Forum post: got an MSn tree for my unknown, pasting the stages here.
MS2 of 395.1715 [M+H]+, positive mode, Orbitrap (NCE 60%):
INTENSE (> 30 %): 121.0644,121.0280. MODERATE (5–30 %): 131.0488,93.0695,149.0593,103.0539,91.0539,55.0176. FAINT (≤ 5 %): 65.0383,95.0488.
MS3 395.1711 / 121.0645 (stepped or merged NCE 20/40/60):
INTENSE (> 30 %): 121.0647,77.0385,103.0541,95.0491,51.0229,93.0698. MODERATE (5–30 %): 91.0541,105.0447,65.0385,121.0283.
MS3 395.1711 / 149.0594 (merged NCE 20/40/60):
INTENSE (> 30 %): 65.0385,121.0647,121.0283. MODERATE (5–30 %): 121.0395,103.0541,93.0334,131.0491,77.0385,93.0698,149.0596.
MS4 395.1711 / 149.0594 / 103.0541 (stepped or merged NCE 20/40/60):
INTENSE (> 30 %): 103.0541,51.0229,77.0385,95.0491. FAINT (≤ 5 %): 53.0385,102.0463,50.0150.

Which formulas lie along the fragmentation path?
C21H23N4O4+, minus C13H14N4O3 gives C8H9O+
C21H23N4O4+, minus C12H14N4O2 gives C9H9O2+, minus CH2O2 gives C8H7+
{"formula": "C21H22N4O4", "smiles": "CCOc1ccccc1C(=O)N1CCC(n2c(=O)[nH]c3ncccc3c2=O)CC1"}
